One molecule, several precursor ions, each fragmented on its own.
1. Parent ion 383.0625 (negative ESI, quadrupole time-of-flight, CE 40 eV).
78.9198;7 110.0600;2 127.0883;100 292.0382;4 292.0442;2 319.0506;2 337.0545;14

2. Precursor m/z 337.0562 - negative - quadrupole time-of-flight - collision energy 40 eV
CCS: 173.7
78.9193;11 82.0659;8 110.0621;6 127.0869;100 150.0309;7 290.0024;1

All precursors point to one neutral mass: 338.0643 from 383.0625 as [M+HCOO]-; 338.0635 from 337.0562 as [M-H]-.
1. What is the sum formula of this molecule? C15H19BrN2O2
2. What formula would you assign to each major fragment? from the [M-H]- precursor, 127.0869 C6H11N2O-, 110.0621 C6H8NO-, 82.0659 C5H8N-, 78.9193 Br-
3. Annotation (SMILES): NC(=O)C1(NC(=O)CCc2ccc(Br)cc2)CCCC1
